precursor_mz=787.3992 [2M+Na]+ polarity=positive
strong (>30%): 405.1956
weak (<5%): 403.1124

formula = C23H27FN2O2
instrument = Bruker timsTOF Pro 2
collision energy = stepped 20/40/60 eV
ccs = 276.6
